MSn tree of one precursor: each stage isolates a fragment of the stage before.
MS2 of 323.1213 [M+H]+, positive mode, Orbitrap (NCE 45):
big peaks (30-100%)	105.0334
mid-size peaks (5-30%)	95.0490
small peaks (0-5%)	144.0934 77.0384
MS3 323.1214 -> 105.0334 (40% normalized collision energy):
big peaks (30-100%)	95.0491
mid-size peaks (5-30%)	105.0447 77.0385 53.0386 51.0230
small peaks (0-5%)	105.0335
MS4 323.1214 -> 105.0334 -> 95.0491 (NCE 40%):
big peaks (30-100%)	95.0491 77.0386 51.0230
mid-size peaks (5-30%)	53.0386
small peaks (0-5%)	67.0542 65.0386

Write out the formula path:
C19H19N2OS+ -(C12H14N2S)-> C7H5O+
1. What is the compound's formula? C19H18N2OS
2. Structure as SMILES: c1ccccc1C(=O)Nc1nc(-c2c(C)cc(C)cc2C)cs1
3. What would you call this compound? INH6
